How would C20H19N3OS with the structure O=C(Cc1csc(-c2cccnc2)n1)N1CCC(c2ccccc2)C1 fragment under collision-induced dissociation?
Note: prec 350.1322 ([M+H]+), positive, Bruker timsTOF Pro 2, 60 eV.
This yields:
above 30% of base peak: [70.9959, 91.0550, 105.0456, 131.0863, 175.0335]
5-30%: [116.0623, 131.0614, 203.0279]
Ion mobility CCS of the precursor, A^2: 188.3
